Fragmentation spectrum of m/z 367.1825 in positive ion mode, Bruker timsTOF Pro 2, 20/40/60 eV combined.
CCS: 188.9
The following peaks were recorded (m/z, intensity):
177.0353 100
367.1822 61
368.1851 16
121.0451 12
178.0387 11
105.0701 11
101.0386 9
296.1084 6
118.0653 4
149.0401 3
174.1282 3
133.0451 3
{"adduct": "[M+H]+", "formula": "C22H23FN2O2", "name": "5-fluoro-3-methyl-N-({2-[(pyrrolidin-1-yl)methyl]phenyl}methyl)-1-benzofuran-2-carboxamide", "smiles": "Cc1c(C(=O)NCc2ccccc2CN2CCCC2)oc2ccc(F)cc12"}
